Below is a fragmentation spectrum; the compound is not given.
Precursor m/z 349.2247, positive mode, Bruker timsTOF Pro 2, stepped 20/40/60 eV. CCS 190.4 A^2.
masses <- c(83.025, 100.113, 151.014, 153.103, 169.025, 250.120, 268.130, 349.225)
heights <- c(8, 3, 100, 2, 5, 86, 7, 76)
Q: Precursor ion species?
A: [M+H]+
Q: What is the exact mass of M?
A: 348.2161
Q: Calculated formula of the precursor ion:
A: C18H29N4O3+
Q: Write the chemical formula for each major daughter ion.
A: 250.120 C12H16N3O3+, 151.014 C6H3N2O3+, 100.113 C6H14N+
Q: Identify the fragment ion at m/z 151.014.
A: C6H3N2O3+
Q: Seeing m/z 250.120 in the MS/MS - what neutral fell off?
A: C6H13N
Q: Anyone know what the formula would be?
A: C18H28N4O3
Q: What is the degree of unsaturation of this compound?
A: 7
Q: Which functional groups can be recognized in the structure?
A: amide; phenol; pyrrolidine; pyrazole
Q: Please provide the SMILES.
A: N1(C(=O)c2nn(C)c(C(=O)N3CCC(C)(C)C3)c2O)CCC(C)(C)C1
